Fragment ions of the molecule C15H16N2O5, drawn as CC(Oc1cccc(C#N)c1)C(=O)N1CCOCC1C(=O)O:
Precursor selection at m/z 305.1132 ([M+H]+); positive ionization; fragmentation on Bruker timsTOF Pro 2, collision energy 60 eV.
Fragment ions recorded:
74.016 63 C6H2+
75.024 163 C6H3+
86.060 285 C4H8NO+
89.039 68 C7H5+
91.055 349 C7H7+
101.039 92 C8H5+
102.034 999 C7H4N+
116.050 263 C8H6N+
117.058 131 C8H7N+
118.065 158 C8H8N+
130.040 110
146.060 78 C9H8NO+
CCS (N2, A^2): 171.4
